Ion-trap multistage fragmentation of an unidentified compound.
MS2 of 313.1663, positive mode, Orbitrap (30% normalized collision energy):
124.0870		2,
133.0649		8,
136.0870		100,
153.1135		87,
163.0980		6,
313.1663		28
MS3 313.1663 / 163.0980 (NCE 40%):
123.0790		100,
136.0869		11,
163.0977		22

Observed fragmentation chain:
C17H21N4O2+, minus C9H10O2 gives C8H11N4+
Q: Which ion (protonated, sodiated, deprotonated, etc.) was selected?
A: [M+H]+
Q: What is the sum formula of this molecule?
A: C17H20N4O2
Q: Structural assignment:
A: c12ccccc1C(C(=O)NCCc1nnc3n1CCC3)CCO2
